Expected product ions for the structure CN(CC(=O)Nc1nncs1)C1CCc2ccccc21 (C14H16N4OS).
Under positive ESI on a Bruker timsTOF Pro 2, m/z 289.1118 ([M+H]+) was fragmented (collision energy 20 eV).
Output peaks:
289.112,3 [C14H17N4OS+] 175.046,7 173.050,100 [C5H9N4OS+] 117.071,60 [C9H9+] 102.013,23 [C2H4N3S+]
Collision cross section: 164.9
